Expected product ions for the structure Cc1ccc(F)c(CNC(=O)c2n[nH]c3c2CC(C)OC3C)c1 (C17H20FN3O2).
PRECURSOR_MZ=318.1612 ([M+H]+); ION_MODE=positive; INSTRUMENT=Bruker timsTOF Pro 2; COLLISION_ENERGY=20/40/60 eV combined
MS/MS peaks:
strong (>30%): 123.061 [C8H8F+]
medium (5-30%): 77.039 103.055 135.056 179.083 [C9H11N2O2+] 318.162 [C17H21FN3O2+]
weak (<5%): 97.045 [C6H6F+] 177.067 [C9H9N2O2+] 257.109 [C15H14FN2O+]
